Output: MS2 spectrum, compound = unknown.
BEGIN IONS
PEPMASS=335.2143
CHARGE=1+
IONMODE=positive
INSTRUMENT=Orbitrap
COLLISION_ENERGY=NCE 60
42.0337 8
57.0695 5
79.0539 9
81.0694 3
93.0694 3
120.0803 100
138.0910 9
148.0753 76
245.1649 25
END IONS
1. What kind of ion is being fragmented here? [M+H]+
2. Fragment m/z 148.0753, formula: C9H10NO+
3. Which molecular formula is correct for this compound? C19H30N2OS
4. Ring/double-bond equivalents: 6
5. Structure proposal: C(C)(C)(C)SCC1CCCCN1C(=O)c1cccc(N(C)C)c1
